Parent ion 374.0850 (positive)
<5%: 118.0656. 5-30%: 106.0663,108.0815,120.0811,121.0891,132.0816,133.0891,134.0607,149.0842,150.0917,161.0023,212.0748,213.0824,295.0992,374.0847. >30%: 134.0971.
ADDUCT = [M+H]+
CANDIDATE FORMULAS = C14H19N3O5S2 (+3.0 ppm), C16H17F2NO5S (-4.9 ppm), C13H14F2N5O4P (+6.9 ppm), C10H21FN5O3PS2 (-8.1 ppm), C13H22F2NO3PS2 (+8.2 ppm); 139 CHNOPSFCl formulas within 10 ppm
FORMULA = C14H19N3O5S2
FRAGMENTS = 295.0992 C13H17N3O3S+; 213.0824 C10H15NO2S+; 212.0748 C10H14NO2S+; 161.0023 C4H5N2O3S+; 134.0971 C9H12N+; 133.0891 C9H11N+; 132.0816 C9H10N+
RDBE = 7
SMILES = Cc1conc1NS(=O)(=O)c1c(C)cc(C)c(NS(C)(=O)=O)c1C
INSTRUMENT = Bruker timsTOF Pro 2
COLLISION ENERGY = stepped 20/40/60 eV
CCS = 175.7
